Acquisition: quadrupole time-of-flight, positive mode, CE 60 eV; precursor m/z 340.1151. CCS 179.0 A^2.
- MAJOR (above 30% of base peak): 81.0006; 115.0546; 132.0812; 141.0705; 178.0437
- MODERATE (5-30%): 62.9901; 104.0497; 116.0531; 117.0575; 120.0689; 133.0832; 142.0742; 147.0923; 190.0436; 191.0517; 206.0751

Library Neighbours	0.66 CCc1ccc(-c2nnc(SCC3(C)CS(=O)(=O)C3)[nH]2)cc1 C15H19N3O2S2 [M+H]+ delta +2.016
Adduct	[M+H]+
Formula	C15H21N3O2S2
Smiles	CCc1ccc(-c2nnc(SCC(C)CS(C)(=O)=O)[nH]2)cc1
